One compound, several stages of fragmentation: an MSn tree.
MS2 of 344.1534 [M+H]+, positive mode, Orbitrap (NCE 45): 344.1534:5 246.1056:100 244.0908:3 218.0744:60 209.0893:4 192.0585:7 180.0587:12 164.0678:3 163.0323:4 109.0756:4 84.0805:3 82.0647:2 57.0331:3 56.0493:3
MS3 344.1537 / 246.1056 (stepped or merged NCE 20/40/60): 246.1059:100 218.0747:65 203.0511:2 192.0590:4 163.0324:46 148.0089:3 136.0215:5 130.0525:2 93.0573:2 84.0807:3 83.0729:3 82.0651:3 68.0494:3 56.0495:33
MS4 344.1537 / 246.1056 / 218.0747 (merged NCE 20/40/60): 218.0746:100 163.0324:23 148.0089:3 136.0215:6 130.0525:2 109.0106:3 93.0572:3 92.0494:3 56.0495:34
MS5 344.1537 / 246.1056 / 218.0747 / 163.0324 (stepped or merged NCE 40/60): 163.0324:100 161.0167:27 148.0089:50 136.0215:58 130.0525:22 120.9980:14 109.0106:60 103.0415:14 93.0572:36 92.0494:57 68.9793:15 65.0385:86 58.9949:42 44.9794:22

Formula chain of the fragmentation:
C17H22N5OS+, minus C4H6N2O gives C13H16N3S+, minus C2H4 gives C11H12N3S+, minus C3H5N gives C8H7N2S+
1. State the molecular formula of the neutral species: C17H21N5OS
2. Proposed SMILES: c1(N2CCCCC2c2noc(CC)n2)ncnc2sc(C)c(C)c12
